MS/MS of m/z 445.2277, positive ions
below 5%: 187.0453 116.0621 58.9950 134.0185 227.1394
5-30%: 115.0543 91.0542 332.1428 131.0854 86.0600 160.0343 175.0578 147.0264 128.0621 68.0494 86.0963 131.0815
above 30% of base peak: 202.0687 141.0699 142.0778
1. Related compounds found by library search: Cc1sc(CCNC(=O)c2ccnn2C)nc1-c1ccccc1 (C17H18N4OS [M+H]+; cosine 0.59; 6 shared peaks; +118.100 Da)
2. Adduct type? [M+H]+
3. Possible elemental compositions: C23H32N4O3S (+2.1 ppm), C20H31ClF2N6O (-2.6 ppm), C21H34FN2O5P (+3.3 ppm), C18H33ClN8OS (+4.0 ppm); 70 CHNOPSFCl formulas within 5 ppm
4. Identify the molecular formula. C23H32N4O3S
5. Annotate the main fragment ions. 332.1428 C17H22N3O2S+, 202.0687 C12H12NS+, 187.0453 C11H9NS+, 131.0815 C5H11N2O2+, 91.0542 C7H7+, 86.0963 C5H12N+, 86.0600 C4H8NO+, 68.0494 C4H6N+
6. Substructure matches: amide, alcohol, primary amine, benzene ring, pyrrolidine, thiazole
7. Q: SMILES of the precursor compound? Cc1ncsc1-c1ccc(C(C)NC(=O)C2CC(O)CN2C(=O)C(N)C(C)(C)C)cc1
8. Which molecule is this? E3 ligase Ligand 1A
9. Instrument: Orbitrap ID-X, MSn scans merged into one pseudo-MS2
10. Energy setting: NCE 20/30/40/60 merged
